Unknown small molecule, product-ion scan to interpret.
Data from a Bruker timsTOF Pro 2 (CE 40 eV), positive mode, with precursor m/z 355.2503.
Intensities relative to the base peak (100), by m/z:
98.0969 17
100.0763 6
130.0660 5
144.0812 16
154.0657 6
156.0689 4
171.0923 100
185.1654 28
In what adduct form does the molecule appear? [M+H]+
Ion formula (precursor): C21H31N4O+
For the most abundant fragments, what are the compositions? 185.1654 C10H21N2O+, 171.0923 C11H11N2+, 156.0689 C10H8N2+, 154.0657 C11H8N+, 100.0763 C5H10NO+, 98.0969 C6H12N+
What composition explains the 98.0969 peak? C6H12N+
Elemental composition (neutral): C21H30N4O
Q: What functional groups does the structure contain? tertiary amine; benzene ring; piperidine; morpholine; pyrazole
Compound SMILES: Cc1cccc(-c2[nH]ncc2CN2CCCC(CN3CCOCC3)C2)c1
